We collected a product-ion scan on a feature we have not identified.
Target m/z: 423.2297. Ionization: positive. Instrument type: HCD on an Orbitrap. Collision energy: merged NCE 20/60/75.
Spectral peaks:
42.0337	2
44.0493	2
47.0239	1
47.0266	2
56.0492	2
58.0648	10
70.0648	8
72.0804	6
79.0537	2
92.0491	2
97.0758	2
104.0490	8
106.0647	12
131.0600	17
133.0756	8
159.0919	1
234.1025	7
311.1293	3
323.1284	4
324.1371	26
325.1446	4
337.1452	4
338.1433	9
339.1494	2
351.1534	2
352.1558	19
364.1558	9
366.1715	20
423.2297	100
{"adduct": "[M+H]+", "formula": "C26H26N6", "smiles": "Cc1ccc(-c2nc3ccc(-c4nc5ccc(N6CCN(C)CC6)cc5[nH]4)cc3[nH]2)cc1"}
